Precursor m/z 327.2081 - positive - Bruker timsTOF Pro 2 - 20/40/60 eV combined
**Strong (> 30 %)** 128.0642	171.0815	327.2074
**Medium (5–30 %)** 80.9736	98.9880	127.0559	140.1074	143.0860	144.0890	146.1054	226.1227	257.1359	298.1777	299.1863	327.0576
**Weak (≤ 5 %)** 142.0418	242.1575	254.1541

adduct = [M+H-NH3]+
candidate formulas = C18H34NO3P (-0.8 ppm), C20H29N3O2 (+4.1 ppm), C17H33ClF3N (+5.9 ppm), C15H30ClN7 (+6.6 ppm), C17H30F5N (-7.2 ppm); 20 CHNOPSFCl formulas within 10 ppm
formula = C20H29N3O2
fragments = 171.0815 C12H11O+; 143.0860 C11H11+; 128.0642 C10H8+
groups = amide; primary amine; secondary amine; benzene ring; morpholine
smiles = C1N(C(=O)c2ccc3c(c2)C(CN)CCC3)CC(C)(C)OC12CNC2
